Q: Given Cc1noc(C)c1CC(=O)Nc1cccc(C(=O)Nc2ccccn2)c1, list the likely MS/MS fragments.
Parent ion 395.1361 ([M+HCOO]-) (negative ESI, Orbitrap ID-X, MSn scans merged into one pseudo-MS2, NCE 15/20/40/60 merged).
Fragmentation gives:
349.130 100% "C19H17N4O3-" | 308.104 2% | 238.062 13% "C13H8N3O2-" | 212.083 5% "C12H10N3O-" | 136.041 4% "C7H6NO2-" | 119.025 2% "C6H3N2O-" | 110.061 11% "C6H8NO-" | 93.045 2% "C5H5N2-" | 92.050 9% "C6H6N-" | 83.050 3% | 69.034 8% | 67.019 2% "C4H3O-" | 41.998 5% "CNO-".
